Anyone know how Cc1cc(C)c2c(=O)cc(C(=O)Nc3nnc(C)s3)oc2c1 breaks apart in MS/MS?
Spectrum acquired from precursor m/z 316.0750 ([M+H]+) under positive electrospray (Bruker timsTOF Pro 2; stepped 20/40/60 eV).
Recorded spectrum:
77.0391 5
79.0545 5
91.0548 3
99.0015 3
103.0547 4
105.0704 12
117.0704 9
119.0860 5
133.0654 2
142.0077 13
160.0761 5
175.0764 63
229.0979 12
288.0806 4
316.0759 100
